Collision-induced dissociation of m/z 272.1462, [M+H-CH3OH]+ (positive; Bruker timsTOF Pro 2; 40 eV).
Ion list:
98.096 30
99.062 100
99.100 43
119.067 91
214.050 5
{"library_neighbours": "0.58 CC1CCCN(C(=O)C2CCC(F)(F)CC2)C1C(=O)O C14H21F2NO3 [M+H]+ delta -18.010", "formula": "C15H23F2NO3", "fragments": "119.067 C6H9F2+, 99.062 C6H8F+, 98.096 C6H12N+", "groups": "ester; amide; methoxy", "smiles": "COC(=O)C(C)N(C(=O)C1CCC(F)(F)CC1)C1CCC1"}
